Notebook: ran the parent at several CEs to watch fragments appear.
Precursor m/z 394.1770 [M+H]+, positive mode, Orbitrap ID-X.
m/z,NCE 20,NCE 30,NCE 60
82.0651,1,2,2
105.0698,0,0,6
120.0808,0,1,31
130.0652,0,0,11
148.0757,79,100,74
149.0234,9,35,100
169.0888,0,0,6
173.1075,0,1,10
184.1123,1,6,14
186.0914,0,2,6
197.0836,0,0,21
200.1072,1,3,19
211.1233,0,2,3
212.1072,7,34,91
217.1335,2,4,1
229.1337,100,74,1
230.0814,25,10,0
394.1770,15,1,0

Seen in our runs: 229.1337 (C14H17N2O+) tops the low-energy scan, 149.0234 (C8H5O3+) tops the high-energy scan.
Question: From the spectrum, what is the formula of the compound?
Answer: C22H23N3O4
Question: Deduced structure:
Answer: Cc1ccc2c(c1)C(=O)NC1(CCN(C(=O)c3ccc4c(c3)OCO4)CC1)N2C
